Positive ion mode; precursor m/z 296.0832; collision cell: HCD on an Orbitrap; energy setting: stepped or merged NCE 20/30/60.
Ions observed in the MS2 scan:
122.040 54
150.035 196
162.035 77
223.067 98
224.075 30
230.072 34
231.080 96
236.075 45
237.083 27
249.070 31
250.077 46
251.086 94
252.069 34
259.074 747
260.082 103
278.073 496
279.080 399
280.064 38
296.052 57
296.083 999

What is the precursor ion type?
[M+H]+
Molecular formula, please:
C16H10FN3O2
Q: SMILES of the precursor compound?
O=Nc1c(-c2c(O)[nH]c3ccc(F)cc23)[nH]c2ccccc12
Compound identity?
5'-fluoroindirubinoxime
